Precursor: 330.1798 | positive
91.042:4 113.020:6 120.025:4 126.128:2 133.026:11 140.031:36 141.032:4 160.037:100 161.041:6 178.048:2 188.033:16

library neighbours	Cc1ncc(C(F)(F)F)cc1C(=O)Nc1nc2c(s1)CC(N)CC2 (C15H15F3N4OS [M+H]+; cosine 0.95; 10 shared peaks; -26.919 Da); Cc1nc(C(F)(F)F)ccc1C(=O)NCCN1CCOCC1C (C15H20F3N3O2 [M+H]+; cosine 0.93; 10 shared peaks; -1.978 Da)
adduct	[M+H]+
neutral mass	329.1715
formula	C16H22F3N3O
fragments	188.033 C8H5F3NO+; 160.037 C7H5F3N+
smiles	Cc1ncc(C(F)(F)F)cc1C(=O)NCC1CCCCN(C)C1
name	2-methyl-N-[(1-methylazepan-3-yl)methyl]-5-(trifluoromethyl)pyridine-3-carboxamide
instrument	Bruker timsTOF Pro 2
collision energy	60 eV
ccs	178.8
